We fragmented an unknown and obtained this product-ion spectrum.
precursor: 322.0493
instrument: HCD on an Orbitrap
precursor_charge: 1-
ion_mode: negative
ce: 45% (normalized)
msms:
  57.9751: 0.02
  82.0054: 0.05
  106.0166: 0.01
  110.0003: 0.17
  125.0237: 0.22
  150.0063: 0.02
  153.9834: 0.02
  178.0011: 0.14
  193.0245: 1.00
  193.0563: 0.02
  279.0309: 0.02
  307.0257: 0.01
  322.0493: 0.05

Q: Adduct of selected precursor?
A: [M-H]-
Q: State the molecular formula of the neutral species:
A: C13H13N3O5S
Q: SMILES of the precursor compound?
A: COc1coc(C(=O)Nc2nnc(C3CCCO3)s2)cc1=O
